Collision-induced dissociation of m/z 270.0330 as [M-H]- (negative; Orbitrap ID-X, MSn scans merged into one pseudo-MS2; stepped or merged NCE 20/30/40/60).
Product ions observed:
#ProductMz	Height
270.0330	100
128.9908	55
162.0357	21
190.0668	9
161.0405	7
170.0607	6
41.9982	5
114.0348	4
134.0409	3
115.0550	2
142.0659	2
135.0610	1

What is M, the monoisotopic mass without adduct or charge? 271.0411
Formula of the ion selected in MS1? C12H10ClFNO3-
Which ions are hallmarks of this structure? 41.9982 = cyanate
Molecular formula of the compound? C12H11ClFNO3
What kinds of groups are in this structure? carboxylic acid, amide, benzene ring, pyrrolidine, aryl fluoride, aryl chloride
Connectivity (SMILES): O=C(O)C1CCCN1C(=O)c1cccc(F)c1Cl
